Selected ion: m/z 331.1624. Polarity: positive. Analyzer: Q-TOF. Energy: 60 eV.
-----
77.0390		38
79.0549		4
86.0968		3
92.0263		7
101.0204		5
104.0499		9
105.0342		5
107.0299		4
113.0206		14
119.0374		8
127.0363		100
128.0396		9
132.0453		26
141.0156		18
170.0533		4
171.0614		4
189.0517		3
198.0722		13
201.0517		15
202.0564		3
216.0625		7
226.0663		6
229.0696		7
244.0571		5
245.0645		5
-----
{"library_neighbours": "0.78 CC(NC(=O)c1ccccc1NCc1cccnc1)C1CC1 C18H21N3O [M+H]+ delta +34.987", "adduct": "[M+H]+", "formula": "C19H20F2N2O", "precursor_ion": "C19H21F2N2O+", "diagnostic_ions": "105.0342 = benzoyl; 77.0390 = phenyl", "groups": "amide; aniline nitrogen; benzene ring; piperidine; aryl fluoride", "smiles": "O=C(c1ccccc1NCc1cc(F)cc(F)c1)N1CCCCC1"}
